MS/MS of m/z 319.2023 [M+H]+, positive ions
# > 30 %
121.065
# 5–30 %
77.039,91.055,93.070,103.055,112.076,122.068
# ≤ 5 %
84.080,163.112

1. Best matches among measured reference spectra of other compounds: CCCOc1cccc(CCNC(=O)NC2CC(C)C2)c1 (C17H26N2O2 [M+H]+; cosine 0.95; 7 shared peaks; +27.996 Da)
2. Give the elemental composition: C18H26N2O3
3. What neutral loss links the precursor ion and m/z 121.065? C10H18N2O2
4. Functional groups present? amide; lactam; benzene ring
5. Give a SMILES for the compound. CC(C)Oc1ccc(CCNC(=O)C2(C)CCN(C)C2=O)cc1
6. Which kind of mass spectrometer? Bruker timsTOF Pro 2
7. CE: 40 eV
8. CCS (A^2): 177.5
